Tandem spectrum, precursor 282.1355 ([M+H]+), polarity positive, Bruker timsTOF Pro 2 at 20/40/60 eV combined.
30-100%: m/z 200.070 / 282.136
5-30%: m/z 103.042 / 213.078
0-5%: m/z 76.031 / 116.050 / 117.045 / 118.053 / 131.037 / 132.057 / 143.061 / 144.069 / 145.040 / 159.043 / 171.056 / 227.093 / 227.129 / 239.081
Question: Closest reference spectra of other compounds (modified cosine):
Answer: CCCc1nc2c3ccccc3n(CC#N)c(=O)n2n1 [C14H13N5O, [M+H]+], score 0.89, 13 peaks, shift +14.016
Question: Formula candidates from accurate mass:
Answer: C15H15N5O (+2.0 ppm), C7H16F5N5O (+2.6 ppm), C14H20ClN3O (-4.5 ppm), C10H15F4N5 (+6.6 ppm); 18 CHNOPSFCl formulas within 10 ppm
Question: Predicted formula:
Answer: C15H15N5O
Question: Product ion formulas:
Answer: 227.093 C12H11N4O+, 213.078 C11H9N4O+, 200.070 C10H8N4O+
Question: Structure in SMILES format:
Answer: n1c(CCCC)nn2c(=O)n(CC#N)c3ccccc3c12
